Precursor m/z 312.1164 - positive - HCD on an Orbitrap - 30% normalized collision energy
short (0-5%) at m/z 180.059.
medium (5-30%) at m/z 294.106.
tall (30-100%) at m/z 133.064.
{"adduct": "[M+H]+", "formula": "C17H17N3OS", "precursor_ion": "C17H18N3OS+", "smiles": "CCc1ccc(C(=O)Nc2cc(-c3ccn[nH]3)sc2C)cc1", "name": "4-ETHYL-N-[2-METHYL-5-(1H-PYRAZOL-5-YL)THIOPHEN-3-YL]BENZAMIDE"}
